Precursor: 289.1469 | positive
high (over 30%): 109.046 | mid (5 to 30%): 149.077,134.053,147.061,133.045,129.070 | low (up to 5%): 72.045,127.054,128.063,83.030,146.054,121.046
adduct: [M+H]+
neutral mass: 288.1386
formula: C15H17FN4O
fragments: 149.077 C10H10F+, 147.061 C10H8F+, 134.053 C9H7F+, 133.045 C9H6F+, 129.070 C10H9+, 127.054 C10H7+, 109.046 C7H6F+, 72.045 C3H6NO+
groups: amide; benzene ring; aryl fluoride
smiles: O=C(CCn1cncn1)NC1CCCc2c(F)cccc21
instrument: Bruker timsTOF Pro 2
collision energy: 60 eV
ccs: 170.5
